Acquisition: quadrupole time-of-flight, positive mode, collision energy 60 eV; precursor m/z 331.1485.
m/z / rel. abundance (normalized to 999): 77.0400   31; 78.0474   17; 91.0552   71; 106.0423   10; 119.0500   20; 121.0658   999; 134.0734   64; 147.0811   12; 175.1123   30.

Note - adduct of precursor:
[M+H]+
What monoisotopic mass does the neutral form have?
330.1402
Annotated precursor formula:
C18H23N2O2S+
Assign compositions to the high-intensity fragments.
134.0734 C9H10O+, 121.0658 C8H9O+, 91.0552 C7H7+
Composition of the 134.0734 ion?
C9H10O+
Which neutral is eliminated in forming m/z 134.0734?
C9H13N2OS
Motif-indicating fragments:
77.0400 = phenyl
What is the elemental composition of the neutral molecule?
C18H22N2O2S
Ring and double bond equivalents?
9
Which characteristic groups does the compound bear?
amide; methoxy; benzene ring; thiazole
What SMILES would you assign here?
COc1ccc(C2(C(=O)NCc3nc(C)cs3)CCCC2)cc1
So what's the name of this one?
1-(4-methoxyphenyl)-N-[(4-methyl-1,3-thiazol-2-yl)methyl]cyclopentane-1-carboxamide
